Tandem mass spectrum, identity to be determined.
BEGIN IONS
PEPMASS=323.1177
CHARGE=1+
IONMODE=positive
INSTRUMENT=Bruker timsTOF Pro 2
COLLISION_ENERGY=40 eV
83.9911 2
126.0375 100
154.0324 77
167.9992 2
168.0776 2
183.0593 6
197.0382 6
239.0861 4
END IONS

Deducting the [M+H]+ adduct from the precursor gives 323.1177 - 1.0073 = 322.1104 Da.
Of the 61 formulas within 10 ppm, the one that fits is C14H18N4O3S (+1.4 ppm, RDBE 8).
Main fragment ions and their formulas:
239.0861 C11H15N2O2S+, loss of C3H4N2O
197.0382 C8H9N2O2S+, loss of C6H10N2O
183.0593 C8H11N2OS+, loss of C6H8N2O2
154.0324 C7H8NOS+, loss of C7H11N3O2
126.0375 C6H8NS+, loss of C8H11N3O3
Cleavage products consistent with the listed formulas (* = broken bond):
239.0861 *C1COCCN1C(=O)c1cnc(CCC)s1
197.0382 *c1ncc(C(=O)N2CCOCC2*)s1
183.0593 *CN(*)C(=O)c1cnc(CCC)s1
154.0324 *C(=O)c1cnc(CCC)s1
Pretty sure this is CCCc1ncc(C(=O)N2CCOCC2c2nnc(C)o2)s1 - formula checks out as C14H18N4O3S.
